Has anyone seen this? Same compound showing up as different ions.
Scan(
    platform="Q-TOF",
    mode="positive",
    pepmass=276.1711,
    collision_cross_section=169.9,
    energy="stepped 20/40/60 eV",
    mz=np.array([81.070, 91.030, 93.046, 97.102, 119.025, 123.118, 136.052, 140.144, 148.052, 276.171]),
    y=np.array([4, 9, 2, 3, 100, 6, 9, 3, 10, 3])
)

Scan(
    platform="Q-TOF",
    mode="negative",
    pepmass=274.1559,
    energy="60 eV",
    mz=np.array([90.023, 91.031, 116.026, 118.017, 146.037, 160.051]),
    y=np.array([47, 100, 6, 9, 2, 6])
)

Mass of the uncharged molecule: 275.1638 from 276.1711 as [M+H]+; 275.1632 from 274.1559 as [M-H]-.
formula: C15H21N3O2
fragments: from the [M-H]- precursor, 160.051 C8H6N3O-, 118.017 C6H2N2O-, 116.026 C6H2N3-, 91.031 C5H3N2-, 90.023 C5H2N2-
smiles: CC(C)(C)C1OCCC1CNC(=O)c1c[nH]c(C#N)c1
